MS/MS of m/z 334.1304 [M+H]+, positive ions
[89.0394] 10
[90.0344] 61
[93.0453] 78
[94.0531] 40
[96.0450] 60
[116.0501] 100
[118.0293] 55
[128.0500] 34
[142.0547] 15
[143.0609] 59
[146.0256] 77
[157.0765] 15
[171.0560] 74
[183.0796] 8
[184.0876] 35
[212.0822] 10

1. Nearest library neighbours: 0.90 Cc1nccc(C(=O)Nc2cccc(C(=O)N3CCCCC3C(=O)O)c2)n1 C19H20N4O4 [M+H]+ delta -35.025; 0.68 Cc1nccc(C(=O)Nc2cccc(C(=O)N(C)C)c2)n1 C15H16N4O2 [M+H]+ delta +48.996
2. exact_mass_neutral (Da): 333.1226
3. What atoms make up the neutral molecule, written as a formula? C18H15N5O2
4. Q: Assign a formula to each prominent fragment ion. 146.0256 C8H4NO2+; 118.0293 C7H4NO+; 94.0531 C5H6N2+; 93.0453 C5H5N2+; 90.0344 C6H4N+
5. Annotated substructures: amide, benzene ring, pyridine, pyrimidine
6. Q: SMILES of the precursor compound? c1(C(=O)Nc2ccccn2)cccc(NC(=O)c2ccnc(C)n2)c1
7. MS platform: Bruker timsTOF Pro 2
8. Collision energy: 60 eV
9. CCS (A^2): 190.3
